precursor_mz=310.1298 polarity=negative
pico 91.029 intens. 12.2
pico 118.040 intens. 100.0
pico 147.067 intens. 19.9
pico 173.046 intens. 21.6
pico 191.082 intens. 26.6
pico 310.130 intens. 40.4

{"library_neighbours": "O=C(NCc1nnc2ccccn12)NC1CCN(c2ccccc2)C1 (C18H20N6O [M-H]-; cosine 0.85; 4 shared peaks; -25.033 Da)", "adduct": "[M-H]-", "formula": "C16H17N5O2", "fragments": "191.082 C10H11N2O2-, 173.046 C8H5N4O-, 118.040 C6H4N3-", "groups": "methoxy; urea; benzene ring; pyridine", "smiles": "COc1ccc(CNC(=O)NCc2nnc3ccccn23)cc1", "name": "1-(4-methoxybenzyl)-3-([1,2,4]triazolo[4,3-a]pyridin-3-ylmethyl)urea", "instrument": "Orbitrap ID-X", "collision_energy": "merged NCE 20/30/60"}
